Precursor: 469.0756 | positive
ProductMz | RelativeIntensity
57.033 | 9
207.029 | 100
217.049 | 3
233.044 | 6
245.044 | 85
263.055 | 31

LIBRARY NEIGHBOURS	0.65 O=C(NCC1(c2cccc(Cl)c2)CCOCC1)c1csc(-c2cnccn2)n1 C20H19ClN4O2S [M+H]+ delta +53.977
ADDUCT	[M+H]+
NEUTRAL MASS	468.0693
CANDIDATE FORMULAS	C23H16O11 (-2.0 ppm), C19H24Cl2FO6P (+2.5 ppm), C26H19Cl2FO3 (-2.6 ppm), C22H15Cl2FN6O (+3.2 ppm), C15H22FN4O6PS2 (-4.1 ppm); 232 CHNOPSFCl formulas within 5 ppm
FORMULA	C23H16O11
RDBE	16
CLASS	Organoheterocyclic compounds > Benzopyrans > 1-benzopyrans
NAME	cromolyn
SMILES	O=C(O)c1cc(=O)c2c(OCC(O)COc3cccc4oc(C(=O)O)cc(=O)c34)cccc2o1
INSTRUMENT	Orbitrap ID-X
COLLISION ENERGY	30% (normalized)
